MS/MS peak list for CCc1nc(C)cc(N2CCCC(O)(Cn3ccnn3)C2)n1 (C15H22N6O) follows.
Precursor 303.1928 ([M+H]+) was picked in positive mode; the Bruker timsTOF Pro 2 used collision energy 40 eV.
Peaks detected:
150.1032	999	C8H12N3+
218.1659	873	C13H20N3+
165.1267	680
122.0845	350	C7H10N2+
164.1190	277	C9H14N3+
234.1608	189	C13H20N3O+
220.1449	165	C12H18N3O+
121.0763	129	C7H9N2+
192.1497	122	C11H18N3+
176.1189	117	C10H14N3+
178.1346	108	C10H16N3+
216.1498	87	C13H18N3+
138.1027	65	C7H12N3+
206.1297	60	C11H16N3O+
137.0953	43
149.1077	38	C9H13N2+
CCS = 169.0
